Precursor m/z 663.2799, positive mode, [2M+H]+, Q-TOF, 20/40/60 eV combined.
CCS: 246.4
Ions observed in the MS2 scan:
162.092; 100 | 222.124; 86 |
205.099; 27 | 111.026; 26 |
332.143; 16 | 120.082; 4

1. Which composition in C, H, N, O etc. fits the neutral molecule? C17H21N3O2S
2. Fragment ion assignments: 332.143 C17H22N3O2S+; 222.124 C11H16N3O2+; 205.099 C11H13N2O2+; 162.092 C10H12NO+; 111.026 C6H7S+
3. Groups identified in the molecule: amide; urea; benzene ring; thiophene
4. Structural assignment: CC(=O)Nc1cccc(C(C)NC(=O)NC(C)c2cccs2)c1
